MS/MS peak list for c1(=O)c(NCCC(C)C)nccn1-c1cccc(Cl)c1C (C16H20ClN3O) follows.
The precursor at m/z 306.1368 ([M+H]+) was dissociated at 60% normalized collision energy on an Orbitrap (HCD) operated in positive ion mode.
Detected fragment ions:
strong (>30%): 236.058 [C11H11ClN3O+]
medium (5-30%): 41.039 [C3H5+] 43.054 [C3H7+] 82.040 [C3H4N3+] 94.040 [C4H4N3+] 131.073 184.063 184.087 [C11H10N3+] 200.082 [C11H10N3O+] 201.089 [C11H11N3O+] 208.064 [C10H11ClN3+]
weak (<5%): 110.035 [C4H4N3O+] 130.065 158.084 [C10H10N2+] 164.026 183.079 [C11H9N3+]
